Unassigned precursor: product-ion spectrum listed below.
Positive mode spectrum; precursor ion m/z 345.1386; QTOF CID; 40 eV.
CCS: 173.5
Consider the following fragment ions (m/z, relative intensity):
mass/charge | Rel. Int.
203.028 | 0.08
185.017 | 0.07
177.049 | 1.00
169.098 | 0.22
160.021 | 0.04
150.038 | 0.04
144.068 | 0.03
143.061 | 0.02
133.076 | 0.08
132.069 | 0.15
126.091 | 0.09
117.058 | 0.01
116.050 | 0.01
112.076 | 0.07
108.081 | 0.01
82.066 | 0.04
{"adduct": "[M+H]+", "formula": "C17H20N4O2S", "groups": "lactam, urea, benzene ring", "smiles": "CN1CC(CCNC(=O)Nc2csnc2-c2ccccc2)CC1=O"}
